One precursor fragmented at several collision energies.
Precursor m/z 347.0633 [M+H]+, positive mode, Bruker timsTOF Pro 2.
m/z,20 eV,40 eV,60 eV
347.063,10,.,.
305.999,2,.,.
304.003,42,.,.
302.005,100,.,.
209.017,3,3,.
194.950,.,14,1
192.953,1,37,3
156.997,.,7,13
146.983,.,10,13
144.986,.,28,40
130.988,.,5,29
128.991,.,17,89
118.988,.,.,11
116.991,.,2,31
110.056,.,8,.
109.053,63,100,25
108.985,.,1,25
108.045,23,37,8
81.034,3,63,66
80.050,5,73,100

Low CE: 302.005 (C12H10ClFNO3S+) most intense. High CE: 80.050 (C5H6N+) most intense.
Which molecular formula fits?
C14H16ClFN2O3S
Give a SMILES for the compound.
CN(C)C(CNS(=O)(=O)c1ccc(Cl)cc1F)c1ccco1
